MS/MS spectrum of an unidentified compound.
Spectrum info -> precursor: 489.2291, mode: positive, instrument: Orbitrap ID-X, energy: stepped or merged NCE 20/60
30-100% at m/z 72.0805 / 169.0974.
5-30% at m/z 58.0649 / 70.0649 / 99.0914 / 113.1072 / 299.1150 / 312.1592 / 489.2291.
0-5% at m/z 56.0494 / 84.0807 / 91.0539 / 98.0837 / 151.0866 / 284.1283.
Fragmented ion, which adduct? [M+H]+. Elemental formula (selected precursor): C23H33N6O4S+. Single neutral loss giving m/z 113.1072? C17H20N4O4S. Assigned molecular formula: C23H32N6O4S. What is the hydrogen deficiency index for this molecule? 11. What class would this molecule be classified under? Benzenesulfonamides. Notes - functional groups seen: tertiary amine; sulfonamide; benzene ring; piperazine; imidazole. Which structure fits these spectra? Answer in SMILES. CCCc1nc(C)c2c(=O)nc(-c3cc(S(=O)(=O)N4CCN(CC)CC4)ccc3OCC)[nH]n12.
